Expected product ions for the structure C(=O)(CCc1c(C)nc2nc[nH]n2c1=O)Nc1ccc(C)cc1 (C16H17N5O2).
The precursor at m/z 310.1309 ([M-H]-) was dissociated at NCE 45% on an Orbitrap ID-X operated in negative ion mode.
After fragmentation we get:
310.131 16 [C16H16N5O2-]
203.057 21 [C9H7N4O2-]
162.054 28 [C7H6N4O-]
161.046 21 [C7H5N4O-]
149.046 100 [C6H5N4O-]
135.067 6 [C6H7N4-]
106.066 36 [C7H8N-]
41.003 14 [C2HO-]
